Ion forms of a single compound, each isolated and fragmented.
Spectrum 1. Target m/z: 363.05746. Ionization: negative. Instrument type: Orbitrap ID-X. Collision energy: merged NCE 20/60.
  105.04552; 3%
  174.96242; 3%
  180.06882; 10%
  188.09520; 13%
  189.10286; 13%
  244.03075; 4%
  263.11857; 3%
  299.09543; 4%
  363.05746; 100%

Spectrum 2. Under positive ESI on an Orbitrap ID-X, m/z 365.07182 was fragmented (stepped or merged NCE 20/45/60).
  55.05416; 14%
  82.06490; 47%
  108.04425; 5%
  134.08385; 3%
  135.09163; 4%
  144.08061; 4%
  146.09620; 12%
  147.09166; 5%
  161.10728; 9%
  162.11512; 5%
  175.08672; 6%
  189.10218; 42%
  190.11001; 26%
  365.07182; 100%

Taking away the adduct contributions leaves 364.0647 from 363.05746 as [M-H]-, 364.0645 from 365.07182 as [M+H]+.
{"formula": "C17H17ClN2O3S", "fragments": "from the [M-H]- precursor, 244.03075 C12H8N2O2S-, 189.10286 C11H13N2O-, 188.09520 C11H12N2O-, 174.96242 C6H4ClO2S-", "smiles": "O=C1CCCCN1c1ccc(NS(=O)(=O)c2ccccc2Cl)cc1"}
